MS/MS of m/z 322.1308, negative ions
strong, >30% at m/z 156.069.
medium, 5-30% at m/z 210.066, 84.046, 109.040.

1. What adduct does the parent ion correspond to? [M-H]-
2. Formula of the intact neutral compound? C17H17N5O2
3. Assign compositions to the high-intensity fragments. 210.066 C12H8N3O-, 156.069 C10H8N2-, 109.040 C5H5N2O-
4. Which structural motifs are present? amide, benzene ring, pyrazole
5. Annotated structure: Cc1cnn(-c2ccc(C(=O)NCc3nnc(C4CC4)o3)cc2)c1
6. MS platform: Bruker timsTOF Pro 2
7. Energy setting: 60 eV
8. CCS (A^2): 190.3
